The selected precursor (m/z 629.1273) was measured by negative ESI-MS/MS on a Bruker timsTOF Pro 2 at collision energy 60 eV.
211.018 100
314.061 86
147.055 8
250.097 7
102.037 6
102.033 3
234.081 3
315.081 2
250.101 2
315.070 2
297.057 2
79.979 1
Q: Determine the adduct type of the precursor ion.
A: [2M-H]-
Q: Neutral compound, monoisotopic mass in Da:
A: 315.0678
Q: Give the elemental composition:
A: C15H13N3O3S
Q: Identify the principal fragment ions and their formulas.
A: 211.018 C8H7N2O3S-, 147.055 C8H7N2O-, 102.033 C7H4N-
Q: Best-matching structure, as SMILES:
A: Cc1ccc(NC(=O)c2cccc(C#N)c2)cc1S(N)(=O)=O
